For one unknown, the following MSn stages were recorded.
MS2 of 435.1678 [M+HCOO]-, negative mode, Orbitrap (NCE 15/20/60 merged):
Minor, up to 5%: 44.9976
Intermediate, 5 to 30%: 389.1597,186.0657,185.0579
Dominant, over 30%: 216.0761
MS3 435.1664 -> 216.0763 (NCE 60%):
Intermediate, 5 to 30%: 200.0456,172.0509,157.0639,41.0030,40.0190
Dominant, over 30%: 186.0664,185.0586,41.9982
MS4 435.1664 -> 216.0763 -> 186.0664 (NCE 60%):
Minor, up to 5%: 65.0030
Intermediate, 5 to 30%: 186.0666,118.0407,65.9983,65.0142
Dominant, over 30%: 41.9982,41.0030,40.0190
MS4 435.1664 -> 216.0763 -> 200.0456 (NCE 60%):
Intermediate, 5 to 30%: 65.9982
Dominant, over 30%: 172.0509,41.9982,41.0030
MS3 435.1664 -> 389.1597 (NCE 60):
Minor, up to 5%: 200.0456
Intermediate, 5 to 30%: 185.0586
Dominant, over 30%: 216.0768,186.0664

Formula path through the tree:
C23H23N4O5- -(C12H13NO3)-> C11H10N3O2- -(CH2O)-> C10H8N3O-
C23H23N4O5- -(C12H13NO3)-> C11H10N3O2- -(CH4)-> C10H6N3O2-
C23H23N4O5- -(CH2O2)-> C22H21N4O3-
- What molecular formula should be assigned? C22H22N4O3
- Can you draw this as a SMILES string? COCc1cc(=O)n(CC(=O)Nc2ccc3c(c2)CCC3)c(-c2ccncc2)n1
